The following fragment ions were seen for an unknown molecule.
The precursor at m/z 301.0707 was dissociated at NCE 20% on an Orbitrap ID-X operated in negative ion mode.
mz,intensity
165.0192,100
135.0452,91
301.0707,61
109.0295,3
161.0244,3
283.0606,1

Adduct [M-H]- -> M = 301.0707 + 1.0073 = 302.0780 Da
27 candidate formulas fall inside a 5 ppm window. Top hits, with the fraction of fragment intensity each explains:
C10H15N4O5P -0.1 ppm, 100%
C11H15ClN4O4 -0.7 ppm, 100%
C16H14O6 -3.5 ppm, 100%
Candidate C16H14O6 preferred (-3.5 ppm, RDBE 10); candidates such as C10H15N4O5P achieve the same coverage only with more heteroatom kinds.
Assigned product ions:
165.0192 C8H5O4-, loss of C8H8O2
135.0452 C8H7O2-, loss of C8H6O4
109.0295 C6H5O2-, loss of C10H8O4
Fragments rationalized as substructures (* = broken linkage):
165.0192 *Oc1cc(OC)cc(O)c1C(*)=O
135.0452 *CC(*)c1cc(O)cc(O)c1
109.0295 *c1cc(O)cc(O)c1
Biosynthetic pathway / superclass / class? Shikimates and Phenylpropanoids; Flavonoids
Reported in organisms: Vitex agnus-castus, Dodonaea viscosa
Compound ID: Blumeatin; molecular formula C16H14O6; SMILES COc1cc(O)c2c(c1)OC(c1cc(O)cc(O)c1)CC2=O
